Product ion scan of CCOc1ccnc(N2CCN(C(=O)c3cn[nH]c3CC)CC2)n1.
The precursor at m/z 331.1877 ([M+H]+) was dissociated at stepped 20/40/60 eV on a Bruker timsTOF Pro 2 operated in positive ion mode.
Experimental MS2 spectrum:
strong (>30%): 123.0560 [C6H7N2O+] 209.1405 [C10H17N4O+] 331.1883 [C16H23N6O2+]
medium (5-30%): 95.0610 [C5H7N2+] 108.0325 138.0672 [C6H8N3O+] 166.0983 [C8H12N3O+]
weak (<5%): 181.1091 [C8H13N4O+]
Ion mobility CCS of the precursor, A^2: 180.2
